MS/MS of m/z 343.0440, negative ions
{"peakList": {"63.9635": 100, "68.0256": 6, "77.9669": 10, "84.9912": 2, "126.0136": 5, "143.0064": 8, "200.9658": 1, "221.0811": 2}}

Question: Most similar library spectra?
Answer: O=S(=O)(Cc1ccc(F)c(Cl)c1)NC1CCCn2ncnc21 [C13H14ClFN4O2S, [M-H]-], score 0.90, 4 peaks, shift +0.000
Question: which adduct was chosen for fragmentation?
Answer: [M-H]-
Question: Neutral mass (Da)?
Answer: 344.0510
Question: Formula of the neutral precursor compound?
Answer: C13H14ClFN4O2S
Question: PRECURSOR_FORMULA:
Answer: C13H13ClFN4O2S-
Question: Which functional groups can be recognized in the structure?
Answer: sulfonamide; benzene ring; aryl fluoride; aryl chloride
Question: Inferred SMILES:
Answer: O=S(=O)(Cc1cc(Cl)ccc1F)NC1CCCn2ncnc21
Question: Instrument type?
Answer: Bruker timsTOF Pro 2
Question: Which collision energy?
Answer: 60 eV
Question: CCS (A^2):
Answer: 172.3
